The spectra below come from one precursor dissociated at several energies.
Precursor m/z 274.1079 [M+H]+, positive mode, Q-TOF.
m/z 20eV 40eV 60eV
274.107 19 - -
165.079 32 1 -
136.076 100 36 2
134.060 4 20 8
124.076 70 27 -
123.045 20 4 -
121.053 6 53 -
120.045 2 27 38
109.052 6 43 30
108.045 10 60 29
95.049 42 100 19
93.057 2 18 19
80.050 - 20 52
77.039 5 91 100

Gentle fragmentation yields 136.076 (C8H10NO+) as the main ion, while stronger fragmentation makes 77.039 (C6H5+) the main ion.
{"fragments": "165.079 C9H11NO2+, 136.076 C8H10NO+, 134.060 C8H8NO+, 124.076 C7H10NO+, 123.045 C7H7O2+, 121.053 C7H7NO+, 120.045 C7H6NO+, 109.052 C6H7NO+", "formula": "C15H15NO4", "smiles": "O=C(COc1ccccc1O)Nc1ccccc1OC"}
